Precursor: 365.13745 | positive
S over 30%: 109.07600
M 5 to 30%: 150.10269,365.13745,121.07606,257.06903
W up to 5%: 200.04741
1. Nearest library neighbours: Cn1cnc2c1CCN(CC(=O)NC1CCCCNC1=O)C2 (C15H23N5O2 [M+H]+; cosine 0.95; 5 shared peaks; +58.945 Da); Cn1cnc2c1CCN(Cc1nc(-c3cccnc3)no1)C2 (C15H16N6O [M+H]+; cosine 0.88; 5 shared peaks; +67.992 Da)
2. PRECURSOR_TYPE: [M+H]+
3. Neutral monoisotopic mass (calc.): 364.1302
4. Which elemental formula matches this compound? C17H21ClN4O3
5. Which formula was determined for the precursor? C17H22ClN4O3+
6. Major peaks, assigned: 257.06903 C11H14ClN2O3+; 200.04741 C9H11ClNO2+; 150.10269 C8H12N3+; 121.07606 C7H9N2+; 109.07600 C6H9N2+
7. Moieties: amide; methoxy; tertiary amine; benzene ring; imidazole; aryl chloride
8. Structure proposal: COc1cc(OC)c(NC(=O)CN2CCc3c(ncn3C)C2)cc1Cl
9. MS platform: Orbitrap ID-X
10. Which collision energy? 20% (normalized)
